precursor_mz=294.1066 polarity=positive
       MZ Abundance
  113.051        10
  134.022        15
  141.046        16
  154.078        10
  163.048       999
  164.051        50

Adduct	[M+H]+
Candidate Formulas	C12H18F2NO3P (+0.3 ppm), C11H14F3N3O3 (+2.0 ppm), C8H19Cl2F2N5 (+2.6 ppm), C7H13F2N9S (+3.6 ppm), C16H20ClNS (-4.0 ppm); 33 CHNOPSFCl formulas within 10 ppm
Formula	C11H14F3N3O3
Name	2-methyl-2-[methyl({[1-methyl-3-(trifluoromethyl)-1H-pyrazol-4-yl]methyl})carbamoyl]acetic acid
Smiles	CC(C(=O)O)C(=O)N(C)Cc1cn(C)nc1C(F)(F)F
Instrument	Bruker timsTOF Pro 2
Collision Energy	40 eV
